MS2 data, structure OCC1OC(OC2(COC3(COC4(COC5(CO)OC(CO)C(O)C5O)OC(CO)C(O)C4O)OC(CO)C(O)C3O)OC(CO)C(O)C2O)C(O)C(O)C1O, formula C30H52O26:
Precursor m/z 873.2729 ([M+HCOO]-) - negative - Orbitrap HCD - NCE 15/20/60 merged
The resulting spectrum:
59.0134 62 C2H3O2-
71.0134 81 C3H3O2-
73.0290 10 C3H5O2-
83.0134 6 C4H3O2-
85.0291 29 C4H5O2-
87.0083 6 C3H3O3-
89.0239 100 C3H5O3-
95.0133 6 C5H3O2-
101.0240 55 C4H5O3-
111.0084 7 C5H3O3-
113.0240 48 C5H5O3-
119.0345 7 C4H7O4-
125.0238 4 C6H5O3-
129.0192 4 C5H5O4-
179.0553 5 C6H11O6-
827.2644 76 C30H51O26-
